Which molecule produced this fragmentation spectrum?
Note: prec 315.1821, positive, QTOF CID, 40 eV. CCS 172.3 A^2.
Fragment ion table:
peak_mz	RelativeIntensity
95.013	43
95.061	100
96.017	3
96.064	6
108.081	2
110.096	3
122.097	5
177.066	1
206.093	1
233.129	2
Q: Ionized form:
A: [M+H]+
Q: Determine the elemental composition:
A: C17H22N4O2
Q: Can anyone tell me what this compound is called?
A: N-{6-azaspiro[2.5]octan-1-yl}-N-[(1-methyl-1H-imidazol-2-yl)methyl]furan-3-carboxamide
Q: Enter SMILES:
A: Cn1ccnc1CN(C(=O)c1ccoc1)C1CC12CCNCC2
